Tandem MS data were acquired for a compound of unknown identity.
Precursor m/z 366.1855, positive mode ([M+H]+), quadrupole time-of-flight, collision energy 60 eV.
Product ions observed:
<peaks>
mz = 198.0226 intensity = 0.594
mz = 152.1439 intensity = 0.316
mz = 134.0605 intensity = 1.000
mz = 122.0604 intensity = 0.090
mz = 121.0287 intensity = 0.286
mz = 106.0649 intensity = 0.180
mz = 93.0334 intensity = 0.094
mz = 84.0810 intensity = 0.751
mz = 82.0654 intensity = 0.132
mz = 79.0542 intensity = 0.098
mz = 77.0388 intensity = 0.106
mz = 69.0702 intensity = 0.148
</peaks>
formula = C18H27N3O3S
groups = amide, tertiary amine, sulfonamide, benzene ring, piperidine
smiles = CNS(=O)(=O)c1ccc(C(=O)NC2CCN(C3CCCC3)CC2)cc1
